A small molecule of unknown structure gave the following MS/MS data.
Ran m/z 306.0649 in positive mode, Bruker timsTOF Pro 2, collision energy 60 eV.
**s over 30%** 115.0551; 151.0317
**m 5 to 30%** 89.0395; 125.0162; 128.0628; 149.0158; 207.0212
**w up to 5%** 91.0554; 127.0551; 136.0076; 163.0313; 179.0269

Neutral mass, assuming [M+H]+: 306.0649 - 1.0073 = 305.0576 Da.
61 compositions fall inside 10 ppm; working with C14H12ClN3O3 (+3.0 ppm; RDBE 10).
Formulas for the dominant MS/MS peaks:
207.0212 C11H8ClO2+, loss of C3H5N3O
151.0317 C9H8Cl+, loss of C5H5N3O3
149.0158 C9H6Cl+, loss of C5H7N3O3
128.0628 C10H8+, loss of C4H5ClN3O3
115.0551 C9H7+, loss of C5H6ClN3O3
Which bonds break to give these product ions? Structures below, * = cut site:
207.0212 *C(=O)c1oc2cc(C)c(Cl)cc2c1C
It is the C14H12ClN3O3 compound drawn as Cc1cc2oc(C(=O)Nc3nonc3C)c(C)c2cc1Cl.
